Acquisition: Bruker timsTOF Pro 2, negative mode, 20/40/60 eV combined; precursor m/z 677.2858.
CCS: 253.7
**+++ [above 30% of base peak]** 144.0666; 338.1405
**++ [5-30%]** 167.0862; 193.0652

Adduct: [2M-H]-
Neutral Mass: 339.1471
Formula: C20H21NO4
Fragments: 338.1405 C20H20NO4-; 193.0652 C14H9O-; 167.0862 C13H11-; 144.0666 C6H10NO3-
Smiles: O=C(O)CC1CN(C(=O)Cc2ccc(-c3ccccc3)cc2)CCO1
Name: 2-[4-(2-{[1,1'-biphenyl]-4-yl}acetyl)morpholin-2-yl]acetic acid
